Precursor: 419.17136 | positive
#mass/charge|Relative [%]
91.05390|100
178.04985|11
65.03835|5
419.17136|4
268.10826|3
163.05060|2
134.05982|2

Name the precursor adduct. [M+H]+. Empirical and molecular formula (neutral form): C23H22N4O4. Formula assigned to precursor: C23H23N4O4+. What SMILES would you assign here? O=C(NCc1ccc(C(=O)N2CCc3c(nc[nH]c3=O)C2)cc1)OCc1ccccc1. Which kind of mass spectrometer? Orbitrap ID-X. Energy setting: stepped or merged NCE 20/30/60.
